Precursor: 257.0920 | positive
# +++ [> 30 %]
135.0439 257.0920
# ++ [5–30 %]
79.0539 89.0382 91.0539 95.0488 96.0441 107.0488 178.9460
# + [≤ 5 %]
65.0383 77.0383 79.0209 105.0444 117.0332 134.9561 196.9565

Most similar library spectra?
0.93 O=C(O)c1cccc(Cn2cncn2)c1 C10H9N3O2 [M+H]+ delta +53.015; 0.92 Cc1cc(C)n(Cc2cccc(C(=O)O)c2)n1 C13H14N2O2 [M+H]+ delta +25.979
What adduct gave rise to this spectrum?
[M+H]+
Deduce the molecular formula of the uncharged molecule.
C14H12N2O3
Molecular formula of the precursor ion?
C14H13N2O3+
Please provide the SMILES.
c1(C(=O)NCc2cccc(C(=O)O)c2)ccccn1
Instrument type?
Orbitrap ID-X
Which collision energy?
merged NCE 15/20/60
